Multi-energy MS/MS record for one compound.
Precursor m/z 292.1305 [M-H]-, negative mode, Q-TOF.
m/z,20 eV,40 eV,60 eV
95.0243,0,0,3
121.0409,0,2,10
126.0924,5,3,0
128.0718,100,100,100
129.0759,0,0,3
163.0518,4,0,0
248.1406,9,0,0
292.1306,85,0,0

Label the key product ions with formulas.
128.0718 C6H10NO2-; 121.0409 C6H5N2O-
Best-fit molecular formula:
C14H19N3O4
SMILES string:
O=C(O)C1CCCCN1C(=O)CCc1nc(C2CC2)no1
